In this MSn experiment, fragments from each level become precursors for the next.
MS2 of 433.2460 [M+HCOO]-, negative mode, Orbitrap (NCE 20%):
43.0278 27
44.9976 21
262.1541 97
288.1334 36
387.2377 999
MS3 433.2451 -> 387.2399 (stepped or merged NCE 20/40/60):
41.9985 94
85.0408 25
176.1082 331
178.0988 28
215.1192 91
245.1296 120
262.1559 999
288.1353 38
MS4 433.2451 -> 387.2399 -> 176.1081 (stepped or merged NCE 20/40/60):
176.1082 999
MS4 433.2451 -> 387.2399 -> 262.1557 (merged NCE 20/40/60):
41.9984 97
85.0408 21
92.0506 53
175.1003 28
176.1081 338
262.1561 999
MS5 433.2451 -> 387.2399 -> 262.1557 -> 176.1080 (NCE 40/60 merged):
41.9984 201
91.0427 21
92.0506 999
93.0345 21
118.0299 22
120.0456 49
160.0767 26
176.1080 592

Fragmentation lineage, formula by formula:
C22H33N4O5- -(CH2O2)-> C21H31N4O3- -(C10H17N3O2)-> C11H14NO-
C22H33N4O5- -(CH2O2)-> C21H31N4O3- -(C7H11NO)-> C14H20N3O2- -(C3H6N2O)-> C11H14NO-
{"formula": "C21H32N4O3", "smiles": "C(C)(C)(C)C(=O)Nc1ccc(C(=O)NCCNC(=O)NC2CCCCC2)cc1"}
